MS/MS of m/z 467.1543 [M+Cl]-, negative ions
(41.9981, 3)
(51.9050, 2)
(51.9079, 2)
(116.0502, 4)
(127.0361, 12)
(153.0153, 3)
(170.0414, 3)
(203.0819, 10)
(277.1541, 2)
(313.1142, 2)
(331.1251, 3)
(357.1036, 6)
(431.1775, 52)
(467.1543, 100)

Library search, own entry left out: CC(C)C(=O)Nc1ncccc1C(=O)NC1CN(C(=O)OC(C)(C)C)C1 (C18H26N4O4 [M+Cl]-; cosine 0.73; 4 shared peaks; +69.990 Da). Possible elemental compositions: C23H30Cl2N4 (+0.3 ppm), C21H28F4N2OS (-2.2 ppm), C23H26F2N2O4 (-2.7 ppm), C23H32ClF3S (-3.8 ppm); 85 CHNOPSFCl formulas within 5 ppm. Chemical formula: C23H26F2N2O4. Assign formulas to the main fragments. 431.1775 C23H25F2N2O4-, 203.0819 C11H11N2O2-, 127.0361 C7H5F2-. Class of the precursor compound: Carboxylic acids and derivatives / Amino acids, peptides, and analogues. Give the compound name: dapt. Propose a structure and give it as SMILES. CC(NC(=O)Cc1cc(F)cc(F)c1)C(=O)NC(C(=O)OC(C)(C)C)c1ccccc1. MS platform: Orbitrap ID-X. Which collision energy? merged NCE 15/20/60.
